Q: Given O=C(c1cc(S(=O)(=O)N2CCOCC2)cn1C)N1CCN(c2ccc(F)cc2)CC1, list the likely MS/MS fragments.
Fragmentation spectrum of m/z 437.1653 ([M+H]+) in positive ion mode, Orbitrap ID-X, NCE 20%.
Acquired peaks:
(207.093 15)
(257.059 100)
(286.135 13)
(287.143 4)
(350.097 5)
(437.165 50)
